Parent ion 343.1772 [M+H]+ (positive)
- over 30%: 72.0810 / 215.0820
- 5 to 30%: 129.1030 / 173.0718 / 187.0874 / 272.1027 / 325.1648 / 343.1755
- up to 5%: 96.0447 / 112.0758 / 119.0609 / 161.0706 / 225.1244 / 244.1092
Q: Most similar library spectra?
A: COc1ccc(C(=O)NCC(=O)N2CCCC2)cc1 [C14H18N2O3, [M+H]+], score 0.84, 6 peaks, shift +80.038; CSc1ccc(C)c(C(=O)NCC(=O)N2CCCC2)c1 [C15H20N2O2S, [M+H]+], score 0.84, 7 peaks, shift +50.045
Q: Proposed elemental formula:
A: C18H22N4O3
Q: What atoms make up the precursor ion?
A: C18H23N4O3+
Q: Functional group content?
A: amide, benzene ring, pyrrolidine
Q: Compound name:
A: N-[2-oxo-2-(pyrrolidin-1-yl)ethyl]-4-(3-phenyl-1,2,4-oxadiazol-5-yl)butanamide
Q: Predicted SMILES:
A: O=C(CCCc1nc(-c2ccccc2)no1)NCC(=O)N1CCCC1
Q: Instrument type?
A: Bruker timsTOF Pro 2
Q: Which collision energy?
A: 20 eV
Q: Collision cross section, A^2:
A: 177.2
